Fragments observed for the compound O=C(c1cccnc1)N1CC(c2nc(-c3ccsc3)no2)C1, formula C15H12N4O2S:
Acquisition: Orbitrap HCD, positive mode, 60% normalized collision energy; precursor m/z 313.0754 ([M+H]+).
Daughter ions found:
intense, > 30 %: 96.0440; 124.0389 | moderate, 5–30 %: 135.0549 [C7H7N2O+]; 55.0176 [C3H3O+]; 78.0334 [C5H4N+] | faint, ≤ 5 %: 137.0165 [C6H5N2S+]; 105.0442 [C6H5N2+]; 106.0284 [C6H4NO+]
